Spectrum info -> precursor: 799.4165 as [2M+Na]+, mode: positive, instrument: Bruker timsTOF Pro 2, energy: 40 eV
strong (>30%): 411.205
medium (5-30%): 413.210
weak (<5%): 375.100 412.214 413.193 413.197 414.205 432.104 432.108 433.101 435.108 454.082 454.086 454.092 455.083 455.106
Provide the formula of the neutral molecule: C17H32N4O4S
Compute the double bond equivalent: 4
